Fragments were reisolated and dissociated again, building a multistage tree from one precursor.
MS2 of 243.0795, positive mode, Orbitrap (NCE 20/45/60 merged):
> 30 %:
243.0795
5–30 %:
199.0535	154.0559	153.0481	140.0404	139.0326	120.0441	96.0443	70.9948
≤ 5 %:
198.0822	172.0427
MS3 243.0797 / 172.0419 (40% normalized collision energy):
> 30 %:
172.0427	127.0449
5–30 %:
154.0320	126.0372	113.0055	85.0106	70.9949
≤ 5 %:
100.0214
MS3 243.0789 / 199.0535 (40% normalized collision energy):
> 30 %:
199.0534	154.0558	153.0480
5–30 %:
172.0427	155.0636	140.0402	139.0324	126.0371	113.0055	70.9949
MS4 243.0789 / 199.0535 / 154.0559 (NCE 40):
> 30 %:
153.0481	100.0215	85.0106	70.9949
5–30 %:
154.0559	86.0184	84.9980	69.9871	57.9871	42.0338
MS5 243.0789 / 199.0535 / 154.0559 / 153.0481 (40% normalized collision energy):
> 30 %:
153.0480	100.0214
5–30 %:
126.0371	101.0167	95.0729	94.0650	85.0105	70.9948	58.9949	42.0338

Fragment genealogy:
C10H15N2O3S+, minus C2H4O gives C8H11N2O2S+, minus CHO2 gives C7H10N2S+, minus H gives C7H9N2S+
State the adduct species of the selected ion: [M+H]+
Suggest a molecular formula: C10H14N2O3S
Propose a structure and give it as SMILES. Cc1nc(N2CCOCC2)sc1CC(=O)O
